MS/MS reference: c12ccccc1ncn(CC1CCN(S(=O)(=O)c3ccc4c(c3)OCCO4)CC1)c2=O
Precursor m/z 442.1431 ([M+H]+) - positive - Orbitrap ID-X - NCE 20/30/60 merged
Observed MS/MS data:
INTENSE: 163.050, 199.006, 296.095 | MODERATE: 107.013, 151.039, 153.055, 442.143 | FAINT: 147.055
